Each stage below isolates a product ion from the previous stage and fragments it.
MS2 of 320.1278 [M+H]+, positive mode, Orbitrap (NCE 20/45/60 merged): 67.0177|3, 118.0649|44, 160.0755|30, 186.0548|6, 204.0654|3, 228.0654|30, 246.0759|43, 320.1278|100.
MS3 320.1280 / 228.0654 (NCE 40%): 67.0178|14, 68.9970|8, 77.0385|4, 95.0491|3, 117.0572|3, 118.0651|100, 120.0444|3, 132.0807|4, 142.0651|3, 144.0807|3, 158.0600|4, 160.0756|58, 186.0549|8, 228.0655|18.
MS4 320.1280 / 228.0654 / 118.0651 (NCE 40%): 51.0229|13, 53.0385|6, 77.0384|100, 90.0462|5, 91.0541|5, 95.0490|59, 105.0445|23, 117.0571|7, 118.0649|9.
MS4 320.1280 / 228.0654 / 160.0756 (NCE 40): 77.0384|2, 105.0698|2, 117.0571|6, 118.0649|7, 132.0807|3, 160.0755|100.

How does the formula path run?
C20H18NO3+, minus C7H8 gives C13H10NO3+, minus C3O2 gives C10H10NO+
FORMULA: C20H17NO3
SMILES: CC(=O)c1c(O)cc(=O)n(-c2ccccc2)c1-c1ccc(C)cc1
